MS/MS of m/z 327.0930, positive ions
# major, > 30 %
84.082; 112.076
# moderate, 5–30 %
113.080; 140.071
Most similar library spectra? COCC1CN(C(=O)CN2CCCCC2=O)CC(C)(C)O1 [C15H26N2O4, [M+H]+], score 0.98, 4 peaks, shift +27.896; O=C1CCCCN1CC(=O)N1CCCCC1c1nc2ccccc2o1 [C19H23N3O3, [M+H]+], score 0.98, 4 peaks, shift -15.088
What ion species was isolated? [M+H]+
Possible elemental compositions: C15H19ClN2O2S (+0.5 ppm), C12H14N4O7 (-1.6 ppm), C14H21Cl2FO3 (+1.7 ppm), C10H19N2O8P (-6.7 ppm), C12H14F4N2O4 (-10.0 ppm); 83 CHNOPSFCl formulas within 10 ppm
What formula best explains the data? C15H19ClN2O2S
Anyone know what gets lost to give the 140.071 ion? C8H10ClNS
Write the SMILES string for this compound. O=C(CN1CCCCC1=O)NCCSc1ccc(Cl)cc1
Instrument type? Bruker timsTOF Pro 2
Collision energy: 40 eV
CCS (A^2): 249.1
